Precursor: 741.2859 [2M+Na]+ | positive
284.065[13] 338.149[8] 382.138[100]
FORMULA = C18H21N3O5
SMILES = c1(C(=O)OCC2CCOCC2)nnn(-c2ccc3c(c2)OCCO3)c1C
INSTRUMENT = Bruker timsTOF Pro 2
COLLISION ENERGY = 60 eV
CCS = 285.6
